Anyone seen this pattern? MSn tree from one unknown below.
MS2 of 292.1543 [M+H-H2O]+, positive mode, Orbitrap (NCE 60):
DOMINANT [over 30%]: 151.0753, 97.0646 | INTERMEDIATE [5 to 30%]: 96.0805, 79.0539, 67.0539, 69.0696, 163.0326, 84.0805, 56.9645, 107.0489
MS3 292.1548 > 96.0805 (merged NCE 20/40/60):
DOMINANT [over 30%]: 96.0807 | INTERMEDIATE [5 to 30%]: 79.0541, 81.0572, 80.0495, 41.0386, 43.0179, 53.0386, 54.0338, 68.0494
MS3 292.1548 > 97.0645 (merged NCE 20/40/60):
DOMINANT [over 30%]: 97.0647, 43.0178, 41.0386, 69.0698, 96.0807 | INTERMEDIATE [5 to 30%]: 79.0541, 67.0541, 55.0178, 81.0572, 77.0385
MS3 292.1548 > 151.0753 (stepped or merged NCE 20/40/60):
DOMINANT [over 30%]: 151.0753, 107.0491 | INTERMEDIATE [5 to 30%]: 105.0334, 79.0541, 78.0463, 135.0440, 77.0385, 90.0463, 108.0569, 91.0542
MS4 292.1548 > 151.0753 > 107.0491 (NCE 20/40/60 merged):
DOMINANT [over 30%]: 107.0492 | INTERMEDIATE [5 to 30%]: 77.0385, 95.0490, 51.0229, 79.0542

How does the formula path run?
C16H22NO4+ -(C10H12O4)-> C6H10N+
C16H22NO4+ -(C10H13NO3)-> C6H9O+
C16H22NO4+ -(C7H11NO2)-> C9H11O2+ -(C2H4O)-> C7H7O+
Formula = C16H23NO5
Smiles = COc1ccc(CC(=O)NCC2(O)CCOCC2)cc1OC
